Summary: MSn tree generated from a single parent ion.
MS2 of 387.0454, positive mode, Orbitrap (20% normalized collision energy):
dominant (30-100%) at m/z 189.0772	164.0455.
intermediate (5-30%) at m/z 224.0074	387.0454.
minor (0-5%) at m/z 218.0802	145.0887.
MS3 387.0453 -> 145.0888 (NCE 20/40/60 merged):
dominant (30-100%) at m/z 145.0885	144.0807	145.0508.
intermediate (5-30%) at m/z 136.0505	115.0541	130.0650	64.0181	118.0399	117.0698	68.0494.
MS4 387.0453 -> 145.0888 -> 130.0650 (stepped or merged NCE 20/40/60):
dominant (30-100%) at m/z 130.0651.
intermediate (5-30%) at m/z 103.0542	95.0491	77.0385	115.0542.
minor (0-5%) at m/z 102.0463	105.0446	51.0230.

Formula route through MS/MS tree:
C17H16BrN4O2+ -(C7H5BrN3O2)-> C10H11N+ -(CH3)-> C9H8N+
Adduct	[M+H]+
Formula	C17H15BrN4O2
Smiles	O=C(c1ccc2[nH]cnc2n1)N1CCOC(c2ccc(Br)cc2)C1
